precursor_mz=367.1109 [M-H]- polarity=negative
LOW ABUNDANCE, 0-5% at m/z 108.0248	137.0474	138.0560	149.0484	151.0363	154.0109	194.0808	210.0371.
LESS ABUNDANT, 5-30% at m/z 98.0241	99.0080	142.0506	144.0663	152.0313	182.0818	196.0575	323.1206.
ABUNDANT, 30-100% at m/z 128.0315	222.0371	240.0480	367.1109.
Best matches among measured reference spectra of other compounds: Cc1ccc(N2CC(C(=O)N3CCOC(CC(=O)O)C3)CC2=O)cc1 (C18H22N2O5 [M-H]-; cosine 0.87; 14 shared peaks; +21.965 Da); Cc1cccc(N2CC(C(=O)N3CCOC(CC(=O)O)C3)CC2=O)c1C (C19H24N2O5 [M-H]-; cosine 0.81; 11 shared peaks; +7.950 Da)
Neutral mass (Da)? 368.1184
Molecular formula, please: C17H18F2N2O5
Give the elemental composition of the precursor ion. C17H17F2N2O5-
Report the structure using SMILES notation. O=C(O)CC1CN(C(=O)C2CC(=O)N(c3cc(F)cc(F)c3)C2)CCO1
MS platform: Bruker timsTOF Pro 2
Collision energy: stepped 20/40/60 eV
CCS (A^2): 191.7
